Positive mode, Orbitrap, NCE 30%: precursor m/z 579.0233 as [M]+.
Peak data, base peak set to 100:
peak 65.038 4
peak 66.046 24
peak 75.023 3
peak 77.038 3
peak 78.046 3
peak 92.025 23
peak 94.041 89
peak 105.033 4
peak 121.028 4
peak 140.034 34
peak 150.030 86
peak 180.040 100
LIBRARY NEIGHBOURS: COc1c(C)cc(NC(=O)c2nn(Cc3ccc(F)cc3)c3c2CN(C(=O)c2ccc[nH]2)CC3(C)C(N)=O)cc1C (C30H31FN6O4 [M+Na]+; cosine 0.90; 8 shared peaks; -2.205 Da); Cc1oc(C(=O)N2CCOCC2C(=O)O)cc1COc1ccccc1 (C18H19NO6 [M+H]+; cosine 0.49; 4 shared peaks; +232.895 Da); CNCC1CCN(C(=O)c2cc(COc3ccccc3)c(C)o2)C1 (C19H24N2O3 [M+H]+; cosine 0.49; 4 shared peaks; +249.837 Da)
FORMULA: C20H15N6O11S2+
PRECURSOR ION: C20H15N6O11S2+
FRAGMENTS: 140.034 C6H6NO3+; 121.028 C7H5O2+; 105.033 C7H5O+; 78.046 C6H6+
GROUPS: methoxy, nitro, sulfonic acid, benzene ring
SMILES: COc1cc([N+](=O)[O-])ccc1-[n+]1nc(-c2ccc(S(=O)(=O)O)cc2S(=O)(=O)O)nn1-c1ccc([N+](=O)[O-])cc1
NAME: WST-8
